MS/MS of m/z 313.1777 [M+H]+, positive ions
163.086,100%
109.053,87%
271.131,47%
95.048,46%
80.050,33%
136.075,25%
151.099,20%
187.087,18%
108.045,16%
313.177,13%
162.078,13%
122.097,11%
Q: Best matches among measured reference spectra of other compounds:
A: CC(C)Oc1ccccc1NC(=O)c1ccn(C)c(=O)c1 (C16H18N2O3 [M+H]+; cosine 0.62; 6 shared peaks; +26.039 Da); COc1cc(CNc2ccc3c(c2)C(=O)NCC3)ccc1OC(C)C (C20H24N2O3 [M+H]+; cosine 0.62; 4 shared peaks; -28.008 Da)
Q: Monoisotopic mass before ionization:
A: 312.1699
Q: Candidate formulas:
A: C13H29FN2OS2 (-0.4 ppm), C16H20N6O (+1.8 ppm), C15H24F4O2 (-2.6 ppm), C15H30ClFOS (+4.6 ppm), C13H24N6OS (-9.0 ppm); 31 CHNOPSFCl formulas within 10 ppm
Q: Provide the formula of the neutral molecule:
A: C16H20N6O
Q: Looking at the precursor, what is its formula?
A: C16H21N6O+
Q: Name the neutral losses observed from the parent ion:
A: C3H6 (propene) to 271.131
Q: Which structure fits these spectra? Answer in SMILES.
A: CCCOc1cc(CNc2c(C)c(C)nc3ncnn23)ccn1
Q: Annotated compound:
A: 5,6-dimethyl-N-[(2-propoxypyridin-4-yl)methyl]-[1,2,4]triazolo[1,5-a]pyrimidin-7-amine
Q: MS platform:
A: Bruker timsTOF Pro 2
Q: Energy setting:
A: 40 eV
Q: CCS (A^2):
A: 181.8
